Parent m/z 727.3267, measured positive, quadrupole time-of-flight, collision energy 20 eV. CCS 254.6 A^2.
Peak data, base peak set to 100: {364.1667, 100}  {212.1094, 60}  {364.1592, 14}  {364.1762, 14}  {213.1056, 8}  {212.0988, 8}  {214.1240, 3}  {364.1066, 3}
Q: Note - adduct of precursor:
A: [2M+H]+
Q: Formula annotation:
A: C21H21N3O3
Q: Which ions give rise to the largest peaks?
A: 364.1667 C21H22N3O3+; 214.1240 C14H16NO+
Q: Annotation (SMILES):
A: COc1ccc2[nH]cc(C3=CCN(C(=O)c4ccc(C)[nH]c4=O)CC3)c2c1
Q: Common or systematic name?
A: 3-[4-(5-methoxy-1H-indol-3-yl)-1,2,3,6-tetrahydropyridine-1-carbonyl]-6-methyl-1,2-dihydropyridin-2-one
